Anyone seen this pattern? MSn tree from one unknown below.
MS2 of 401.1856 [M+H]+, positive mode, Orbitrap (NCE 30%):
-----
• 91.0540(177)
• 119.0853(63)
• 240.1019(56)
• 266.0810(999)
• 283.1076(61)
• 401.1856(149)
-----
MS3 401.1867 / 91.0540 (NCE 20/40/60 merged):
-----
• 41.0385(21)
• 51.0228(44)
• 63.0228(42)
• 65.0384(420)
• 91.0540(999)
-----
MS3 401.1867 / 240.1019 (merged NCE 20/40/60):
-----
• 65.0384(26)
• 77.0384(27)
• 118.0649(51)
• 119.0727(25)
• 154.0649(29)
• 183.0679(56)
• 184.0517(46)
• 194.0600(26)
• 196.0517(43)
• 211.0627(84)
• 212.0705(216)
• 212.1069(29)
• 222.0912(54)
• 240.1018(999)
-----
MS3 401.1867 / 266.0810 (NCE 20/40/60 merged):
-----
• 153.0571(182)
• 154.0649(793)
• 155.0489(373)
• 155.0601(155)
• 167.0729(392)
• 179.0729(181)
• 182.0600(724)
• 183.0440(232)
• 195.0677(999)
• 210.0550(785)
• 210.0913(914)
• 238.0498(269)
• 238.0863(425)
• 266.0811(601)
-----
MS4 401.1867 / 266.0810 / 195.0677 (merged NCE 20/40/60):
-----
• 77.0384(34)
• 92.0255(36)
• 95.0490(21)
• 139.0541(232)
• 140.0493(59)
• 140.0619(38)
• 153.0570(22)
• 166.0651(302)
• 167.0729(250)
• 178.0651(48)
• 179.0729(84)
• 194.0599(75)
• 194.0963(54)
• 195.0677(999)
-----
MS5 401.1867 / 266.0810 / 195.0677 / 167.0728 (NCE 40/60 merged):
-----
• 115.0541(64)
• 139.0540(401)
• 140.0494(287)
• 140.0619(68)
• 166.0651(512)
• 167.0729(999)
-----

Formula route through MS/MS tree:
C25H25N2O3+, minus C18H18N2O3 gives C7H7+
C25H25N2O3+, minus C10H11NO gives C15H14NO2+
C25H25N2O3+, minus C9H13N gives C16H12NO3+, minus C3H3O2 gives C13H9NO+, minus CO gives C12H9N+
{"formula": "C25H24N2O3", "name": "10-ETHYL-11-OXO-N-(2-PHENYLPROPYL)-10,11-DIHYDRODIBENZO[B,F][1,4]OXAZEPINE-8-CARBOXAMIDE", "smiles": "CC(CNC(=O)c1ccc2c(c1)N(CC)C(=O)c1ccccc1O2)c1ccccc1"}
